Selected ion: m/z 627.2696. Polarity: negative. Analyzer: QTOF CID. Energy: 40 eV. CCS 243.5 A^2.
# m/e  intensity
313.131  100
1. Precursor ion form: [2M-H]-
2. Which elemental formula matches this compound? C16H18N4O3
